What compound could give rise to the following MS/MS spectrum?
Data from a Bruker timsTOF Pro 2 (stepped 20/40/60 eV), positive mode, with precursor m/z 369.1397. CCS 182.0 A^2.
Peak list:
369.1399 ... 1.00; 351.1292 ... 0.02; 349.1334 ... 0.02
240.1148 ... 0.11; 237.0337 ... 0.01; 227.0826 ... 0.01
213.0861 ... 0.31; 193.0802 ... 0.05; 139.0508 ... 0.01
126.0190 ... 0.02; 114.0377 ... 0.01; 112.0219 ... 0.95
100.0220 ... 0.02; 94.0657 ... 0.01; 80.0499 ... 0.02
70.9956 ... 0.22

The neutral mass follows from [M+H]+ as 369.1397 - 1.0073 = 368.1324 Da.
There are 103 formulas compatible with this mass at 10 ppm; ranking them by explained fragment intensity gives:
C13H22F2N4O4S -1.5 ppm, 100%
C16H21FN4O3S +1.6 ppm, 100%
C11H16F4N8O2 -2.2 ppm, 100%
The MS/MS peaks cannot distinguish C16H21FN4O3S from C11H16F4N8O2. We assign C16H21FN4O3S (+1.6 ppm error, RDBE 8).
Fragment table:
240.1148 C11H15FN3O2+, loss of C5H7NOS
213.0861 C10H14FN2S+, loss of C6H8N2O3
112.0219 C5H6NS+, loss of C11H16FN3O3
Structure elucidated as COc1cc(C(=O)N(C)CC2CC(F)CN2Cc2csc(C)n2)on1; its formula is C16H21FN4O3S.
Mirror-image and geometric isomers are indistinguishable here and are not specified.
